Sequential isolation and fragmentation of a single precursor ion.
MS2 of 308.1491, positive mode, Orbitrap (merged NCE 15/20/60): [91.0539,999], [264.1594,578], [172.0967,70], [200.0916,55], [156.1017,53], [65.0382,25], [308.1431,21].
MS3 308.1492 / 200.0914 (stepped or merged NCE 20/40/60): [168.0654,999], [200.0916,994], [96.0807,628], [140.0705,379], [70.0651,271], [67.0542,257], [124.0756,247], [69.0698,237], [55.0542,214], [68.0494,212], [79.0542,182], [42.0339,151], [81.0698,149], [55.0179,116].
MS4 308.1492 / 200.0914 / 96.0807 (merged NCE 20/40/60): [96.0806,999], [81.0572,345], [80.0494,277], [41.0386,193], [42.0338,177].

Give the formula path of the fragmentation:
C16H22NO5+, minus C7H8O gives C9H14NO4+, minus C3H4O4 gives C6H10N+
1. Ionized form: [M+H]+
2. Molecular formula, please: C16H21NO5
3. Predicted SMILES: COC(=O)C1CCC(CO)N(C(=O)OCc2ccccc2)C1
